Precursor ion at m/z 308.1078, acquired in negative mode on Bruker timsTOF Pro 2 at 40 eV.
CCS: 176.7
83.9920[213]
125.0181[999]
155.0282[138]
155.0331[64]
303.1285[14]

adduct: [M-H]-
candidate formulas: C14H19N3O3S (+1.2 ppm), C9H14F3N7O2 (-3.3 ppm), C7H19F3N5O3P (-8.7 ppm); 39 CHNOPSFCl formulas within 10 ppm
formula: C14H19N3O3S
fragments: 155.0282 C6H7N2OS-; 125.0181 C5H5N2S-; 83.9920 C3H2NS-
groups: alcohol, urea, thiazole
name: 3-[(1S,2S,4R,5R)-4-(hydroxymethyl)bicyclo[3.1.0]hexan-2-yl]-1-{4H,6H,7H-pyrano[4,3-d][1,3]thiazol-2-yl}urea
smiles: O=C(Nc1nc2c(s1)COCC2)NC1CC(CO)C2CC12
